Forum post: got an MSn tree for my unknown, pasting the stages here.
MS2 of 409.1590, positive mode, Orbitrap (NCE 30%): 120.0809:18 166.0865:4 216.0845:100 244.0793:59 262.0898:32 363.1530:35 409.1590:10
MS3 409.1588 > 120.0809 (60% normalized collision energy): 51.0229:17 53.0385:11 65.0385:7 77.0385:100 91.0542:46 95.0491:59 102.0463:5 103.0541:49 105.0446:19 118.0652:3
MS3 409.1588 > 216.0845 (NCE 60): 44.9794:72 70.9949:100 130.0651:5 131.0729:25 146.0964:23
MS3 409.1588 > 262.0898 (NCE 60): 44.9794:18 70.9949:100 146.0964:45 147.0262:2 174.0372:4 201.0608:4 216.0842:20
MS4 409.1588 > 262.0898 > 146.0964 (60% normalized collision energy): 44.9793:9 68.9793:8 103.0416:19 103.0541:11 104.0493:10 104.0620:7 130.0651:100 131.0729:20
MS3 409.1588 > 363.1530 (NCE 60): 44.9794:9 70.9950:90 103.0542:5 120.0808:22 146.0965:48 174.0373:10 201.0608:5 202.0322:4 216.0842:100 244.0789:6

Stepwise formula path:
C23H25N2O3S+ -(C15H15NO3S)-> C8H10N+
C23H25N2O3S+ -(C10H11NO3)-> C13H14NS+
C23H25N2O3S+ -(CH2O2)-> C22H23N2OS+
Q: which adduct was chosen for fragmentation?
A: [M+H]+
Q: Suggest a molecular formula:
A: C23H24N2O3S
Q: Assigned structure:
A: CC(C)c1ccc(-c2nc(CC(=O)NC(Cc3ccccc3)C(=O)O)cs2)cc1
